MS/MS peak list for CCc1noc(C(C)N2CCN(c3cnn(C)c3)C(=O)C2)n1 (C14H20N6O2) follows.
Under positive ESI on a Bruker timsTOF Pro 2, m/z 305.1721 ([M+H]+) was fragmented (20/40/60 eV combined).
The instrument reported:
<pre>
> (207.1249, 100%) C10H15N4O+
> (179.1302, 26%) C9H15N4+
> (136.0872, 10%) C7H10N3+
> (108.0559, 6%) C5H6N3+
> (150.1033, 5%) C8H12N3+
> (110.0713, 5%) C5H8N3+
> (95.0606, 5%) C5H7N2+
> (305.1720, 5%) C14H21N6O2+
</pre>
